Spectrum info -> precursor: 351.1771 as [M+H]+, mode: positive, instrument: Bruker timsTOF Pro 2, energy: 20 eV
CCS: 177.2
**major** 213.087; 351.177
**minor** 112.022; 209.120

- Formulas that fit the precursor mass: C15H28ClFN4S (-2.6 ppm), C16H23FN6S (+2.7 ppm), C13H21F3N6O2 (+5.8 ppm); 47 CHNOPSFCl formulas within 10 ppm
- Molecular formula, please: C16H23FN6S
- Loss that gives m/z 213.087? C6H10N4
- Groups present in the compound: tertiary amine, pyrrolidine, thiazole, pyrimidine
- Resolved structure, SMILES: Cc1nc(CN2CC(F)CC2CN(C)Cc2nccc(N)n2)cs1
